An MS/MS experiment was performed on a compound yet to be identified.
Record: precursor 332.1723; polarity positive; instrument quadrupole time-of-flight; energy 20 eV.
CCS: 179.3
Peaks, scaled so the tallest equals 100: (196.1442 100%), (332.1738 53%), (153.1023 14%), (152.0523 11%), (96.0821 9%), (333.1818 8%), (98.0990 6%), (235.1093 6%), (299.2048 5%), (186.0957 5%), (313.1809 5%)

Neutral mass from [M+H]+: 332.1723 - 1.0073 = 331.1650 Da.
Accurate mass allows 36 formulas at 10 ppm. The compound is C16H21N5O3 (+1.8 ppm, 9 rings plus double bonds).
Subformula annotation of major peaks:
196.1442 C10H18N3O+, loss of C6H4N2O2
153.1023 C8H13N2O+, loss of C8H9N3O2
98.0990 C6H12N+, loss of C10H10N4O3
96.0821 C6H10N+, loss of C10H12N4O3
Likely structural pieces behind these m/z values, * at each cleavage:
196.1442 *CN1CCC(N2CCN(C)C2=O)CC1
98.0990 *CN1CCC(*)CC1
96.0821 *CN1CCC(*)CC1
Pretty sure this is 1-(1-{[3-(furan-3-yl)-1,2,4-oxadiazol-5-yl]methyl}piperidin-4-yl)-3-methylimidazolidin-2-one, C16H21N5O3, SMILES CN1CCN(C2CCN(Cc3nc(-c4ccoc4)no3)CC2)C1=O.
